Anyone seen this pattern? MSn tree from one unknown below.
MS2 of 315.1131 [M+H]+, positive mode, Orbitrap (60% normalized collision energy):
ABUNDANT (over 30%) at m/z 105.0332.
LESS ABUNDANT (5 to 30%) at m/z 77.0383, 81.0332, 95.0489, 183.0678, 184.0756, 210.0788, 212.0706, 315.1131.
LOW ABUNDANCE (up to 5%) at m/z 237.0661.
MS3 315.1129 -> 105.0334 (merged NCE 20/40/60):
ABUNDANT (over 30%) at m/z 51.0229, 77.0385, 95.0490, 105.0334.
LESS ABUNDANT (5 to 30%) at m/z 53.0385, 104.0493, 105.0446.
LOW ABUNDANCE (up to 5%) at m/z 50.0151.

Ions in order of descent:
C20H15N2O2+ -(C13H10N2O)-> C7H5O+
Question: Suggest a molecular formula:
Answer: C20H14N2O2
Question: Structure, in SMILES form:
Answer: O=C(Nc1ccc2nc(-c3ccccc3)oc2c1)c1ccccc1
